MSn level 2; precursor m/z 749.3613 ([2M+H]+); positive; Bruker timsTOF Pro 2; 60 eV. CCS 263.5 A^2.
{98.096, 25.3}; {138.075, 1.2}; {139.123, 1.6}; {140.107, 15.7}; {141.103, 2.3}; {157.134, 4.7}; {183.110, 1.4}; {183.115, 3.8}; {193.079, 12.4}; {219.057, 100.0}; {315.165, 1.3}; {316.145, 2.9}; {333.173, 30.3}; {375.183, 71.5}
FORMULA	C19H23FN4O3
FRAGMENTS	375.183 C19H24FN4O3+, 157.134 C8H17N2O+, 140.107 C8H14NO+, 98.096 C6H12N+
RDBE	10
SMILES	CC(=O)N1CCC(CNC(=O)c2nn(-c3ccc(F)cc3C)cc2O)CC1
NAME	N-[(1-acetylpiperidin-4-yl)methyl]-1-(4-fluoro-2-methylphenyl)-4-hydroxy-1H-pyrazole-3-carboxamide
